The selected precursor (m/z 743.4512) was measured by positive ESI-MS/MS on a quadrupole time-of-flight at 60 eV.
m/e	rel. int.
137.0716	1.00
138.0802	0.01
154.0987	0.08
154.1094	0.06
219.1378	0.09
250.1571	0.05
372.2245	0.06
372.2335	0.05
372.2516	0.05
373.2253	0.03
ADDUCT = [2M+H]+
FORMULA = C21H29N3O3
SMILES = CCOc1ccc(C2(CNC(=O)c3cn(C)nc3CC)CCOCC2)cc1
